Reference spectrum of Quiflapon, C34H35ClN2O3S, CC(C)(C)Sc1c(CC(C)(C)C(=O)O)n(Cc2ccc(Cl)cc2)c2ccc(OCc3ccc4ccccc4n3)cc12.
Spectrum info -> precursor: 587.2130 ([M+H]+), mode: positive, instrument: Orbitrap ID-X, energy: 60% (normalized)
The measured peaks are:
{"ms2": [[125.015, 100], [143.073, 78], [267.072, 5], [285.104, 8], [302.041, 6], [318.083, 5], [319.092, 8]]}
